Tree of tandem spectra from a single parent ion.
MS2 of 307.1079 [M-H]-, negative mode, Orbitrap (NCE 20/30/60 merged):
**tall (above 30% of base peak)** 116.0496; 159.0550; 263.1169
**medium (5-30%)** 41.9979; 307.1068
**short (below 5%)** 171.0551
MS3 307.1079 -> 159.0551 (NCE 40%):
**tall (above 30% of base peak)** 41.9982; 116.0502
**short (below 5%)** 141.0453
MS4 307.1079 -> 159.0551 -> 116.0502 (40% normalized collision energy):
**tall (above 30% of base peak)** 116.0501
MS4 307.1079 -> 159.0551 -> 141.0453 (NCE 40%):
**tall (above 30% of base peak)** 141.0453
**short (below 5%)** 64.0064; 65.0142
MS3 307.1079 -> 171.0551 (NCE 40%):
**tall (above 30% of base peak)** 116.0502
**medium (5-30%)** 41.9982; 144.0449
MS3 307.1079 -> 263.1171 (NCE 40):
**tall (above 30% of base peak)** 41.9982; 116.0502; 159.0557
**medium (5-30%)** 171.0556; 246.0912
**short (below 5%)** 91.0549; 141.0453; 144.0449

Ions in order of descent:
C18H15N2O3- -(C8H8O2)-> C10H7N2O-
C18H15N2O3- -(CO2)-> C17H15N2O-
1. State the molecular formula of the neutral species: C18H16N2O3
2. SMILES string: O=C(NC(Cc1ccccc1)C(=O)O)c1cc2ccccc2[nH]1
